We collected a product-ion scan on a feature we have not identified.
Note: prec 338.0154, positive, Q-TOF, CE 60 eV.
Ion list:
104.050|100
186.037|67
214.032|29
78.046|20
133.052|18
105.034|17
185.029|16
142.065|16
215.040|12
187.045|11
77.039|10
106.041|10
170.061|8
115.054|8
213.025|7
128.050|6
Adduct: [M+H-H2O]+
Formula: C14H13NO6S2
Smiles: COC(=O)c1cc(S(=O)(=O)Nc2ccc(C)cc2C(=O)O)cs1
Name: 2-[5-(methoxycarbonyl)thiophene-3-sulfonamido]-5-methylbenzoic acid
